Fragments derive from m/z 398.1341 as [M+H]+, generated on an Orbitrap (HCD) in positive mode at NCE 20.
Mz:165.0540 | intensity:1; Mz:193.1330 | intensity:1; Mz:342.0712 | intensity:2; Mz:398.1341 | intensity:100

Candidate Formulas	C15H25ClF5NOS (+0.7 ppm), C10H25F2N5O5S2 (+0.8 ppm), C18H21F2N3O3S (-0.9 ppm), C20H25ClFNO2S (-2.6 ppm), C14H25Cl2N5O4 (-3.9 ppm); 70 CHNOPSFCl formulas within 5 ppm
Formula	C18H21F2N3O3S
Smiles	CC(C)CN1CCn2cc(S(=O)(=O)NCc3ccc(F)cc3F)cc2C1=O
